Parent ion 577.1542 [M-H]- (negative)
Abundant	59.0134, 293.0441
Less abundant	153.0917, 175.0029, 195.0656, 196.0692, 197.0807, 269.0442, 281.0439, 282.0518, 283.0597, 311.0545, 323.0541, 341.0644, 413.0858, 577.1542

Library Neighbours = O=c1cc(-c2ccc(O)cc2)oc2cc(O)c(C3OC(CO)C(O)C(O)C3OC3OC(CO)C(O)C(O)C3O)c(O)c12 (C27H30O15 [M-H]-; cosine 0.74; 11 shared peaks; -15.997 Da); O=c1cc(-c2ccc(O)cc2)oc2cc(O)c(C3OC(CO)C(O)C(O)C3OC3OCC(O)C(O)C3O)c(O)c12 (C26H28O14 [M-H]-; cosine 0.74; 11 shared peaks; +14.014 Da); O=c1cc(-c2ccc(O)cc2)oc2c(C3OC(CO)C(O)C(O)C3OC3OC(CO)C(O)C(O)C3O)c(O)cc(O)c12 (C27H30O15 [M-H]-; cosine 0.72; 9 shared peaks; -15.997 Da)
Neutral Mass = 578.1636
Formula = C27H30O14
Fragments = 413.0858 C21H17O9-; 311.0545 C17H11O6-; 293.0441 C17H9O5-; 283.0597 C16H11O5-; 59.0134 C2H3O2-
Np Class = Shikimates and Phenylpropanoids; Flavonoids
Groups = phenol, alcohol, glycoside, benzene ring
Smiles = CC1OC(OC2C(c3c(O)cc4oc(-c5ccc(O)cc5)cc(=O)c4c3O)OC(CO)C(O)C2O)C(O)C(O)C1O
Name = isovitexin 2''-O-rhamnoside
Reported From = Tripterospermum japonicum, Tripterospermum chinense, Crataegus pinnatifida and others
Instrument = Orbitrap ID-X
Collision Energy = NCE 20/45/60 merged
